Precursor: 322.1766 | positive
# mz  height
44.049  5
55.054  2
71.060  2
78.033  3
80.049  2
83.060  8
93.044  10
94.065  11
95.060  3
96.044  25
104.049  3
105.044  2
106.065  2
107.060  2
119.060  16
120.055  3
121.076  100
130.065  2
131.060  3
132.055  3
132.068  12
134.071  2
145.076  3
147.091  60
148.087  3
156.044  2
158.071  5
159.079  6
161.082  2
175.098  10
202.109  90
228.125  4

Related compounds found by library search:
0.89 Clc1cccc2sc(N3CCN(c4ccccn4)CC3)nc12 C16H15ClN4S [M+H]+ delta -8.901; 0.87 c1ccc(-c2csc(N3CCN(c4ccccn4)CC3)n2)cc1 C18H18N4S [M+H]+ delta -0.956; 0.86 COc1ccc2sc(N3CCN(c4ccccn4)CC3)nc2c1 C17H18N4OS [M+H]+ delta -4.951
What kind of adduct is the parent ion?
[M+H]+
Calc. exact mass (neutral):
321.1702
Give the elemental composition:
C17H19N7
Top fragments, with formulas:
202.109 C10H12N5+; 147.091 C9H11N2+; 132.068 C8H8N2+; 121.076 C7H9N2+; 119.060 C7H7N2+; 93.044 C5H5N2+; 83.060 C4H7N2+; 44.049 C2H6N+
Single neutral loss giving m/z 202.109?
C7H8N2
Compound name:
4-(4-methyl-1H-pyrazol-1-yl)-6-[4-(pyridin-2-yl)piperazin-1-yl]pyrimidine
Output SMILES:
Cc1cnn(-c2cc(N3CCN(c4ccccn4)CC3)ncn2)c1
MS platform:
Orbitrap ID-X
Energy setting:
60% (normalized)
